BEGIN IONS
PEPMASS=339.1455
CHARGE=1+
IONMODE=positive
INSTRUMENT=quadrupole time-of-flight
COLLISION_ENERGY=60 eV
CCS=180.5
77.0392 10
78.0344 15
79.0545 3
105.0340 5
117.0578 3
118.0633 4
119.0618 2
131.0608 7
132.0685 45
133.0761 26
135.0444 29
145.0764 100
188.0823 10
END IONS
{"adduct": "[M+H]+", "formula": "C18H18N4O3", "smiles": "O=C(NCCc1cn2ccccc2n1)NCc1ccc2c(c1)OCO2"}
